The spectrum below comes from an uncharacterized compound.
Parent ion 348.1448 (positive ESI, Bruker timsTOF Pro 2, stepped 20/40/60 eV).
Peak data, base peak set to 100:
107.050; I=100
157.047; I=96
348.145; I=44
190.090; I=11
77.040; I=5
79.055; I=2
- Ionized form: [M+H]+
- Based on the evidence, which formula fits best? C16H23F2NO3S
- What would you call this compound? N-{[4-(difluoromethoxy)phenyl]methyl}-2-methanesulfonyl-N-methylcyclohexan-1-amine
- Top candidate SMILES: CN(Cc1ccc(OC(F)F)cc1)C1CCCCC1S(C)(=O)=O
